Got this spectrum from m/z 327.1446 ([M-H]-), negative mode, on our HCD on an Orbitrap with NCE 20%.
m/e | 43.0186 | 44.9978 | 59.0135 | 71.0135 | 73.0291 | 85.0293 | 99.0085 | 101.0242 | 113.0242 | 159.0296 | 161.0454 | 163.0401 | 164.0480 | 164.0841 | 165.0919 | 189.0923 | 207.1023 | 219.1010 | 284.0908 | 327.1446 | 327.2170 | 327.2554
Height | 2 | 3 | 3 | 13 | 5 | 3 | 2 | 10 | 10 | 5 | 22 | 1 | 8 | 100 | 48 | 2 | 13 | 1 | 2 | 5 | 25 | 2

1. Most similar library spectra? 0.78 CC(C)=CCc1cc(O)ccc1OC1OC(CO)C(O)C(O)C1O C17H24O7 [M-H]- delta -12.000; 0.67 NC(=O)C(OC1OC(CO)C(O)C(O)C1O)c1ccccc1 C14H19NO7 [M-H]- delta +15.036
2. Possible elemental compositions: C10H17FN10O2 (-0.4 ppm), C16H24O7 (-1.0 ppm), C11H25ClN4O5 (+1.6 ppm), C15H27F3S2 (+3.8 ppm); 24 CHNOPSFCl formulas within 5 ppm
3. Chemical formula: C16H24O7
4. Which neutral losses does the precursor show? C6H10O5 (an anhydrohexose) to 165.0919
5. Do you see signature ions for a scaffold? 113.0242 = hexuronic-acid or hexose ring fragment, 59.0135 = acetate or sugar cross-ring ion
6. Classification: Organic oxygen compounds > Organooxygen compounds > Carbohydrates and carbohydrate conjugates
7. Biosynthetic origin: Terpenoids > Monoterpenoids > Menthane monoterpenoids
8. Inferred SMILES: Cc1cc(O)c(C(C)C)cc1OC1OC(CO)C(O)C(O)C1O
9. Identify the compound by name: Zataroside B
10. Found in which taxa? Origanum vulgare, Origanum syriacum
